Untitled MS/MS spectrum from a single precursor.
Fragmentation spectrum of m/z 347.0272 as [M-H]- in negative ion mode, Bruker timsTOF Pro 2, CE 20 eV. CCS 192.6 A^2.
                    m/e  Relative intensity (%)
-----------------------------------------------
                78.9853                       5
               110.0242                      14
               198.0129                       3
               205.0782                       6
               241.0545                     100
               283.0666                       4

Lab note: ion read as [M-H]-, so M = 347.0272 + 1.0073 = 348.0345 Da.
Exam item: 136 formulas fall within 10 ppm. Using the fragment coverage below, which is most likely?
C12H14FN2O5PS -0.1 ppm, 100%
C9H19Cl2N4O2PS +0.4 ppm, 100%
C13H14ClFN2O4S -0.6 ppm, 100%
C14H12N4O3S2 -1.7 ppm, 100%
Product-ion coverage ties C13H14ClFN2O4S with C14H12N4O3S2; formula assigned as C13H14ClFN2O4S (-0.6 ppm, RDBE 7).
Fragments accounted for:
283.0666 C13H13ClFN2O2-, loss of sulfur dioxide (O2S)
205.0782 C11H10FN2O-, loss of C2H3ClO3S
198.0129 C9H6ClFNO-, loss of C4H7NO3S
110.0242 C5H4NO2-, loss of C8H9ClFNO2S
78.9853 CH3O2S-, loss of C12H10ClFN2O2
Final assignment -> (3R)-N-[(2-chloro-4-fluorophenyl)methyl]-N-methyl-1,1,5-trioxo-1lambda6-thiomorpholine-3-carboxamide, C13H14ClFN2O4S, CN(Cc1ccc(F)cc1Cl)C(=O)C1CS(=O)(=O)CC(=O)N1
